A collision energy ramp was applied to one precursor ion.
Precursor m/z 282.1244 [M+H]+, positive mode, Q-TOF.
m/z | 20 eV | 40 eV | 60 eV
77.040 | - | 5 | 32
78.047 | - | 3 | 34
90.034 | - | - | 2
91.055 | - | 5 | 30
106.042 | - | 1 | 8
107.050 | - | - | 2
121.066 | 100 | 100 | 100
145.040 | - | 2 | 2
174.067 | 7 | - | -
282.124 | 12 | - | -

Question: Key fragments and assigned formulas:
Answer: 121.066 C8H9O+; 91.055 C7H7+; 78.047 C6H6+; 77.040 C6H5+
Question: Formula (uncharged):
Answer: C16H15N3O2
Question: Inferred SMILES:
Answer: COc1ccc(CNc2nc3ccccc3c(=O)[nH]2)cc1
